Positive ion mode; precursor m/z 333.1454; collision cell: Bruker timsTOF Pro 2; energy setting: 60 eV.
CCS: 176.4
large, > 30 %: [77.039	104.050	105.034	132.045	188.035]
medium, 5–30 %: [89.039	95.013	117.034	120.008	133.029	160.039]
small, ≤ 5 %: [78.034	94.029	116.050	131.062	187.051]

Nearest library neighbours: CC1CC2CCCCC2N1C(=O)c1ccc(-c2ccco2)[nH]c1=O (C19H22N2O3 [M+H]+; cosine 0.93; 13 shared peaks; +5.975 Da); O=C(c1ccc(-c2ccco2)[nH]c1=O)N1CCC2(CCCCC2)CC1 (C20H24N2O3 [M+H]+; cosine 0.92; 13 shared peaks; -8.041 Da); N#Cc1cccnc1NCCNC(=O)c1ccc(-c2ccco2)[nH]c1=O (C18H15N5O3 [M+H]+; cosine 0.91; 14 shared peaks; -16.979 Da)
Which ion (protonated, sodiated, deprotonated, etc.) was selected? [M+H]+
Formula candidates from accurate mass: C16H26FO2PS (+1.8 ppm), C17H20N2O5 (+2.7 ppm), C12H21ClF4N4 (-2.9 ppm), C11H22F2N2O7 (-4.2 ppm), C9H24N4O7S (+4.7 ppm); 58 CHNOPSFCl formulas within 10 ppm
Q: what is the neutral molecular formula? C17H20N2O5
Annotate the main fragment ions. 188.035 C10H6NO3+; 160.039 C9H6NO2+; 132.045 C8H6NO+; 120.008 C6H2NO2+; 104.050 C7H6N+; 95.013 C5H3O2+; 78.034 C5H4N+; 77.039 C6H5+
Q: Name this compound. 6-(furan-2-yl)-N-{[3-(2-hydroxyethyl)oxolan-3-yl]methyl}-2-oxo-1,2-dihydropyridine-3-carboxamide
Canonical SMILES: O=C(NCC1(CCO)CCOC1)c1ccc(-c2ccco2)[nH]c1=O
